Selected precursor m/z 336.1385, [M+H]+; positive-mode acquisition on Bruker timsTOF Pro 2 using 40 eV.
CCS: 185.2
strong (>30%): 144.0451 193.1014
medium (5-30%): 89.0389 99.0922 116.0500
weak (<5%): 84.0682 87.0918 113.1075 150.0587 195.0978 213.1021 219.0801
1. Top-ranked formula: C16H21N3O3S
2. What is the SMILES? CS(=O)(=O)CCN1CCN(C(=O)c2cc3ccccc3[nH]2)CC1
